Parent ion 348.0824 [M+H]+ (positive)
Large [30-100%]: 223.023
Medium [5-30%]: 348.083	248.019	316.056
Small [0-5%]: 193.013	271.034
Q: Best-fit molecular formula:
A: C16H14FN3O3S
Q: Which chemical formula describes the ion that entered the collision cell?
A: C16H15FN3O3S+
Q: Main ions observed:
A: 316.056 C15H11FN3O2S+; 248.019 C12H7FNO2S+; 223.023 C11H8FO2S+
Q: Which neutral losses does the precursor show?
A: CH4O (methanol) to 316.056
Q: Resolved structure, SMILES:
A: C(=O)(Cn1cccn1)NCc1c(C(=O)OC)sc2cccc(F)c12
Q: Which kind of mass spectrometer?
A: Bruker timsTOF Pro 2
Q: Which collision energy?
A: 20 eV
Q: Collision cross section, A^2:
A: 177.7
